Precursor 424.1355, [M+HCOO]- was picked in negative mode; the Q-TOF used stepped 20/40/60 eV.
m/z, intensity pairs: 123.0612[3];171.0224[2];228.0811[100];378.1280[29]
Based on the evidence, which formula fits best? C18H22FN3O3S. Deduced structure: Cc1ccc(F)c(CC(=O)N2CCCS(=O)(=O)CC2c2cnn(C)c2)c1.
